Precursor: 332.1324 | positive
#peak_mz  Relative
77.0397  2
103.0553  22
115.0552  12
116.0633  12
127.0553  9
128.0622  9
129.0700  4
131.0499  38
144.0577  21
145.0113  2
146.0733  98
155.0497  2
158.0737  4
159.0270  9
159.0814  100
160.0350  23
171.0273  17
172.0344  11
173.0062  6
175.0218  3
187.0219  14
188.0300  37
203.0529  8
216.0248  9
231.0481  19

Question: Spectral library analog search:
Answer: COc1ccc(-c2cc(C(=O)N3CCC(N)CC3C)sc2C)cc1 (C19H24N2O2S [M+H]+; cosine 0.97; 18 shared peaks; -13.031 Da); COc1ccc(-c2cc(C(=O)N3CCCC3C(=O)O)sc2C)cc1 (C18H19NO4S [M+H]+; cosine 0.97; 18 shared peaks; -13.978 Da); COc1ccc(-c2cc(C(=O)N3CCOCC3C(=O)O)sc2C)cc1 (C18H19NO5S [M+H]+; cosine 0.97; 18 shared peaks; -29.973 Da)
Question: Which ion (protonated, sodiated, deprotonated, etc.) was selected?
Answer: [M+H]+
Question: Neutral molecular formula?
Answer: C18H21NO3S
Question: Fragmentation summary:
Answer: 231.0481 C13H11O2S+, 216.0248 C12H8O2S+, 188.0300 C11H8OS+, 187.0219 C11H7OS+, 172.0344 C11H8S+, 171.0273 C11H7S+, 160.0350 C10H8S+, 159.0270 C10H7S+
Question: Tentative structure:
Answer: COc1ccc(-c2cc(C(=O)NC3CCOCC3)sc2C)cc1
Question: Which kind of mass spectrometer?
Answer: Bruker timsTOF Pro 2
Question: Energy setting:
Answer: 60 eV
Question: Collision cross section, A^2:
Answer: 186.1
